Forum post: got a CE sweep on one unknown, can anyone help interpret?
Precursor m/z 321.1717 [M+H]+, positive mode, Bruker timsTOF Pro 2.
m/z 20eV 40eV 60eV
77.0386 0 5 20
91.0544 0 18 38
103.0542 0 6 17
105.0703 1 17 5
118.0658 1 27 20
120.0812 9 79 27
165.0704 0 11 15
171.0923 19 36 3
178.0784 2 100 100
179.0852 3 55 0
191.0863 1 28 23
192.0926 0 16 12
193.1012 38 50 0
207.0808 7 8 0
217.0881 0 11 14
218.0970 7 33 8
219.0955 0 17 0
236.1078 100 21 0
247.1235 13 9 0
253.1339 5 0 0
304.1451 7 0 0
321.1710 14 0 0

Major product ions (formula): 236.1078 C16H14NO+; 218.0970 C16H12N+; 217.0881 C16H11N+; 120.0812 C8H10N+; 118.0658 C8H8N+; 105.0703 C8H9+; 103.0542 C8H7+; 91.0544 C7H7+. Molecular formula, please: C19H20N4O. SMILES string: NCc1cccc(CNC(=O)C(c2ccccc2)n2cccn2)c1.
